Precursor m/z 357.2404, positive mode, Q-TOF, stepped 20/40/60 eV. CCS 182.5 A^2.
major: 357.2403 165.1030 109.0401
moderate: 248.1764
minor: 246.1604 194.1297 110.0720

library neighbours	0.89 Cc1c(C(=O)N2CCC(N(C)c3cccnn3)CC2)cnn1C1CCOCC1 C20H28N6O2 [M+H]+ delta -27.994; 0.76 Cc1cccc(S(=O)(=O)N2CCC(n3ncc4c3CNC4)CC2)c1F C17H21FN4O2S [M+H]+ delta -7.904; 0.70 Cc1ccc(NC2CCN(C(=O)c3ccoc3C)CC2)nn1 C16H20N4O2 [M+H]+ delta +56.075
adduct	[M+H]+
candidate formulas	C19H28N6O (+1.9 ppm), C13H33ClN6O3 (+8.0 ppm), C12H33N6O4P (+8.5 ppm); 27 CHNOPSFCl formulas within 10 ppm
formula	C19H28N6O
precursor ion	C19H29N6O+
groups	amide; piperidine; pyrazole
smiles	CCC(C)n1nc(C(=O)N2CCC(N(C)c3cccnn3)CC2)cc1C
